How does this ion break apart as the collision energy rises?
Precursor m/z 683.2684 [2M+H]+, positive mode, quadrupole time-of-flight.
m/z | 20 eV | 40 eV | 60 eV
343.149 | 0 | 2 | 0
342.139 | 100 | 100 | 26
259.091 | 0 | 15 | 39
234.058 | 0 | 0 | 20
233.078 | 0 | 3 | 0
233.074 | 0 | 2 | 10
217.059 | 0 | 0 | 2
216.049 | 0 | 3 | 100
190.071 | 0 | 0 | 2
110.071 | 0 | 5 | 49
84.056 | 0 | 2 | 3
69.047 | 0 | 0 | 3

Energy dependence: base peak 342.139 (C17H20N5OS+) at low CE -> 216.049 (C12H10NOS+) at high CE.
{"formula": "C17H19N5OS", "smiles": "c1(C)ccc(-c2nc(C(=O)NC(C)c3nncn3C)cs2)c(C)c1"}
